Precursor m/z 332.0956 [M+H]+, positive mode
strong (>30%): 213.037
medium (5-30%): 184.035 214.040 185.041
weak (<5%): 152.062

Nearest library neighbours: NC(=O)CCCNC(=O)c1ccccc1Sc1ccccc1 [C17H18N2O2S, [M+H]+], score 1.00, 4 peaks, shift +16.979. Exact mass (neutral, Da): 331.0878. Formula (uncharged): C17H17NO4S. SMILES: CC(O)(CNC(=O)c1ccccc1Sc1ccccc1)C(=O)O. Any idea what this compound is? 2-hydroxy-2-methyl-3-{[2-(phenylsulfanyl)phenyl]formamido}propanoic acid. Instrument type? Bruker timsTOF Pro 2. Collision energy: 40 eV. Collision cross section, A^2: 172.0.
